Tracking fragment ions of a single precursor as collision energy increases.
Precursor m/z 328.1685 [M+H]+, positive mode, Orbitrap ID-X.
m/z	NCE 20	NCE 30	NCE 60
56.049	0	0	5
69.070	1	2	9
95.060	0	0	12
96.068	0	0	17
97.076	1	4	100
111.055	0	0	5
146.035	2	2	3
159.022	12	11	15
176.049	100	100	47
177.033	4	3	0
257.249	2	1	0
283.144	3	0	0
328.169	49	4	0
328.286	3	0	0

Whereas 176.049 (C5H10N3O2S+) is the most intense fragment under gentle conditions, 97.076 (C5H9N2+) prevails under harsh ones.
FRAGMENTS	176.049 C5H10N3O2S+; 159.022 C5H7N2O2S+; 97.076 C5H9N2+; 96.068 C5H8N2+; 95.060 C5H7N2+
FORMULA	C15H25N3O3S
SMILES	Cc1nn(C)cc1S(=O)(=O)NC(=O)CC1CCC(C)(C)CC1
